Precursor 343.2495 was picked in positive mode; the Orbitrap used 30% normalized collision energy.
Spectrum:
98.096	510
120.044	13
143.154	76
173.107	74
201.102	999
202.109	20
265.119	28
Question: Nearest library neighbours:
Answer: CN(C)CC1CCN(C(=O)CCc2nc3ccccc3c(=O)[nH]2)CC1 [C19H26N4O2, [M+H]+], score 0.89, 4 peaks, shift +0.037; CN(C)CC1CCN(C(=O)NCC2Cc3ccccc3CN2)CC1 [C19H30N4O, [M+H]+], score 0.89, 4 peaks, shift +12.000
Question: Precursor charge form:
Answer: [M+H]+
Question: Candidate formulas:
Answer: C20H30N4O (+0.8 ppm), C19H35ClN2O (-4.6 ppm), C19H34O5 (+4.7 ppm); 10 CHNOPSFCl formulas within 5 ppm
Question: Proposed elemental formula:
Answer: C20H30N4O
Question: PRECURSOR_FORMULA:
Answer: C20H31N4O+
Question: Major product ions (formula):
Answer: 201.102 C12H13N2O+; 173.107 C11H13N2+; 143.154 C8H19N2+; 98.096 C6H12N+
Question: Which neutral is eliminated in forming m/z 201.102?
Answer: C8H18N2
Question: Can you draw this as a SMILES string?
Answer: CN(C)CC1CCN(C(=O)C(C)(C)Cc2nc3ccccc3[nH]2)CC1
